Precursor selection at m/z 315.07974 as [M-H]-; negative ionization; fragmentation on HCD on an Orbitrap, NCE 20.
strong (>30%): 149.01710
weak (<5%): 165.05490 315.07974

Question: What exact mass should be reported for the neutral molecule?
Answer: 316.0882
Question: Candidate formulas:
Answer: C10H19Cl2FN4O2 (+0.3 ppm), C8H20N4O5S2 (-1.6 ppm), C14H18FO5P (-1.8 ppm), C16H16N2O3S (-3.6 ppm), C10H15F3N2O6 (-3.8 ppm); 32 CHNOPSFCl formulas within 5 ppm
Question: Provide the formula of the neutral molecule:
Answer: C16H16N2O3S
Question: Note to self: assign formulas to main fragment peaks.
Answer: 165.05490 C9H9O3-
Question: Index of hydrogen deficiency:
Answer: 10
Question: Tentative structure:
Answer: CC1=CCC(C(=O)O)C(C(=O)Nc2nc3ccccc3s2)C1
